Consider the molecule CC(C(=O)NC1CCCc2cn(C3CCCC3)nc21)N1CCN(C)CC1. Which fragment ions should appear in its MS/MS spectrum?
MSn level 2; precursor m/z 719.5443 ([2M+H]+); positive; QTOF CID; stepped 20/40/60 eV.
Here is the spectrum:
S [> 30 %]: m/z 360.2767
M [5–30 %]: m/z 127.1242, 189.1397
W [≤ 5 %]: m/z 172.1452
